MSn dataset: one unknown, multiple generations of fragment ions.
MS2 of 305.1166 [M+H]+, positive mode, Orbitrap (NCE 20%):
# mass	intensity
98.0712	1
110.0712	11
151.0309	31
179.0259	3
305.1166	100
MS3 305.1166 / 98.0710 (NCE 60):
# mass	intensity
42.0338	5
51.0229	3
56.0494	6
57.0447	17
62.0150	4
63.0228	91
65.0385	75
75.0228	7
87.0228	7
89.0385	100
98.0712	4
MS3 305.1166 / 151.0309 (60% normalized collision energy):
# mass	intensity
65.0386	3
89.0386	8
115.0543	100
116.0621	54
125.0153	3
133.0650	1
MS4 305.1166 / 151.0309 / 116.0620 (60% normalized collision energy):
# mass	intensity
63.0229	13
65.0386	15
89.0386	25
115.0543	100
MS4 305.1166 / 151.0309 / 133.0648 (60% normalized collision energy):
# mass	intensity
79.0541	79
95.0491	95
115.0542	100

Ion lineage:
C15H18ClN4O+, minus C11H10ClNO gives C4H8N3+
C15H18ClN4O+, minus C6H10N4O gives C9H8Cl+, minus Cl gives C9H8+
{"formula": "C15H17ClN4O", "smiles": "Cc1nnc(CNC(=O)C2(c3ccc(Cl)cc3)CC2)n1C"}
